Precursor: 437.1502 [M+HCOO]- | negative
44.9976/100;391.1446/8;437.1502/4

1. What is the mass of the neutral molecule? 392.1518
2. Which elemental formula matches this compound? C18H24N4O4S
3. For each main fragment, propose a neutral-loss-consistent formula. 391.1446 C18H23N4O4S-
4. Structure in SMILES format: COc1cccc(CNC(=O)C2CCN(S(=O)(=O)c3cn(C)cn3)CC2)c1
5. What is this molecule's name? N-[(3-METHOXYPHENYL)METHYL]-1-[(1-METHYL-1H-IMIDAZOL-4-YL)SULFONYL]PIPERIDINE-4-CARBOXAMIDE
6. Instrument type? Orbitrap ID-X
7. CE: NCE 15%
